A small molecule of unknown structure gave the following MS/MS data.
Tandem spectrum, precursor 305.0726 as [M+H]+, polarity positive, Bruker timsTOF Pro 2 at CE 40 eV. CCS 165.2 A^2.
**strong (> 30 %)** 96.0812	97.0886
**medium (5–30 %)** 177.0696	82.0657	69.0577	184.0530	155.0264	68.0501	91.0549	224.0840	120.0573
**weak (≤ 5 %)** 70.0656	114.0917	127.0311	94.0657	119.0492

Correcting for [M+H]+, the parent compound comes out at 305.0726 - 1.0073 = 304.0653 Da.
Mass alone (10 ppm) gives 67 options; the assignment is C12H17ClN2O3S, error +1.6 ppm, RDBE 5.
Main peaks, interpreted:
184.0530 C9H11ClNO+, loss of C3H7NO2S
177.0696 C6H13N2O2S+, loss of C6H5ClO
155.0264 C8H8ClO+, loss of C4H10N2O2S
97.0886 C6H11N+, loss of C6H7ClNO3S
96.0812 C6H10N+, loss of C6H8ClNO3S
91.0549 C7H7+, loss of C5H11ClN2O3S
82.0657 C5H8N+, loss of C7H10ClNO3S
69.0577 C4H7N+, loss of C8H11ClNO3S
68.0501 C4H6N+, loss of C8H12ClNO3S
Structural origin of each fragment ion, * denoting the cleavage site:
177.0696 *CCN1CCC(S(N)(=O)=O)C1
155.0264 *CCOc1ccccc1Cl
97.0886 *CCN1CCC(*)C1
96.0812 *CCN1CCC(*)C1
Hence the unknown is NS(=O)(=O)C1CCN(CCOc2ccccc2Cl)C1, corresponding to C12H17ClN2O3S.
Note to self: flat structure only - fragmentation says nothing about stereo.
